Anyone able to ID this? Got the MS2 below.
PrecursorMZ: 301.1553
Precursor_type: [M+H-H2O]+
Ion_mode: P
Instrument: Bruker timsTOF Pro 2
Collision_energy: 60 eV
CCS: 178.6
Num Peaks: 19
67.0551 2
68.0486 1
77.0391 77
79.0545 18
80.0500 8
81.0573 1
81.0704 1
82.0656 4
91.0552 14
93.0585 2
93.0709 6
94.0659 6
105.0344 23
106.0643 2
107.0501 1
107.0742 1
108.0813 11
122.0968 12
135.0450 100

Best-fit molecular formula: C17H22N2O4
Structure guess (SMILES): O=C(CN1CCC(O)(C2CC2)C1)NCc1ccc2c(c1)OCO2
